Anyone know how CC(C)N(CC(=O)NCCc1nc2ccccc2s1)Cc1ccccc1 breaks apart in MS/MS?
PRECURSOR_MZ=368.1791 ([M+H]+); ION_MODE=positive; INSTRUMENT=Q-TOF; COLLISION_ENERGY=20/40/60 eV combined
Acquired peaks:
tall [over 30%]: [91.0545, 368.1798]
medium [5 to 30%]: [162.0377, 162.1282, 207.1495, 252.0847]
short [up to 5%]: [150.0375]
Ion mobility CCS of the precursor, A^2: 190.7
